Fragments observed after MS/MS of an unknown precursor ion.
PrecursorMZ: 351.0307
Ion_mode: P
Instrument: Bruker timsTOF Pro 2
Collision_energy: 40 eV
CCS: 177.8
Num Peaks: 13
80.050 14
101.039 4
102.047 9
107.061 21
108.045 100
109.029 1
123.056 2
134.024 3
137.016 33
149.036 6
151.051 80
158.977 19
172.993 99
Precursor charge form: [M+H]+
Molecular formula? C16H12Cl2N2O3
Please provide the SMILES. O=C(CCc1cccc(Cl)c1Cl)Nc1ccc2oc(=O)[nH]c2c1
